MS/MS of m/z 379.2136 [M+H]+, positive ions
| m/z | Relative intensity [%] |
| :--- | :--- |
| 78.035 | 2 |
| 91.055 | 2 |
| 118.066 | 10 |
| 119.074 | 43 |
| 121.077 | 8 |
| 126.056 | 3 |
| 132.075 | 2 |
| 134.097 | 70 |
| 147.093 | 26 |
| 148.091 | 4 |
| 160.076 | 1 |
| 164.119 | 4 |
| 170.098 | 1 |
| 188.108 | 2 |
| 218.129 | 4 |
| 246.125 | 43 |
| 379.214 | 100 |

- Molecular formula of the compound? C22H26N4O2
- Peak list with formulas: 246.125 C13H16N3O2+, 134.097 C9H12N+, 119.074 C8H9N+
- Proposed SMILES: N1(C(=O)C2CC(=O)N(c3ccccc3CC)C2)CCN(c2ccccn2)CC1
- Instrument: Bruker timsTOF Pro 2
- CE: 20/40/60 eV combined
- Collision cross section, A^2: 183.0
